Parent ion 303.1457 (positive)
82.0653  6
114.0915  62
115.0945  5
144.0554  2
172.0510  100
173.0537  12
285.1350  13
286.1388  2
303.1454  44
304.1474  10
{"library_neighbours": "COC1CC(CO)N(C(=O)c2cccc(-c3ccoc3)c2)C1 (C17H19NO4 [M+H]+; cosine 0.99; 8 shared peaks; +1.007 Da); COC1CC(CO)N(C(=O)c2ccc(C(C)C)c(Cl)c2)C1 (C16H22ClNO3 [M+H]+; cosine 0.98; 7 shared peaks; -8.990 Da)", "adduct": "[M+H]+", "formula": "C15H18N4O3", "groups": "amide; alcohol; methoxy; benzene ring; pyrrolidine", "smiles": "COC1CC(CO)N(C(=O)c2cccc(-c3ncn[nH]3)c2)C1", "instrument": "Bruker timsTOF Pro 2", "collision_energy": "20 eV", "ccs": "172.6"}
